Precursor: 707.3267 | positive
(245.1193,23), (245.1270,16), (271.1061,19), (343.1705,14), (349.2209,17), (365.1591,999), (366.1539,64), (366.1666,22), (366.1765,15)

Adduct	[2M+Na]+
Neutral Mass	342.1692
Formula	C18H22N4O3
Fragments	365.1591 C18H22N4NaO3+
Rdbe	10
Smiles	CCOc1ccc(CC(CNC(=O)Nc2cccnc2)C(N)=O)cc1
Instrument	Bruker timsTOF Pro 2
Collision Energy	40 eV
Ccs	268.5
